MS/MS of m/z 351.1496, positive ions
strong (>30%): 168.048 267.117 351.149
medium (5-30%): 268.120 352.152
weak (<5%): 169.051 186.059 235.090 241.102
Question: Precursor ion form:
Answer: [M+H]+
Question: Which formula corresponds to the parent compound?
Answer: C16H22N4O3S
Question: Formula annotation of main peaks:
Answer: 267.117 C13H19N2O2S+, 168.048 C8H10NOS+
Question: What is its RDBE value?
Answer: 8
Question: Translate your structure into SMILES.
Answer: COC1CC(c2nc(C)no2)N(C(=O)c2csc(CC(C)C)n2)C1
Question: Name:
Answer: 5-[(2R,4R)-4-methoxy-1-[2-(2-methylpropyl)-1,3-thiazole-4-carbonyl]pyrrolidin-2-yl]-3-methyl-1,2,4-oxadiazole
Question: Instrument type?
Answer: Bruker timsTOF Pro 2
Question: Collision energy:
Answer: 20 eV
Question: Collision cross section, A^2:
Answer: 181.2
